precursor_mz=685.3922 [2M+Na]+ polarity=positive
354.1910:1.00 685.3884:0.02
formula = C17H25N5O2
instrument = Bruker timsTOF Pro 2
collision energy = 20/40/60 eV combined
ccs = 262.5
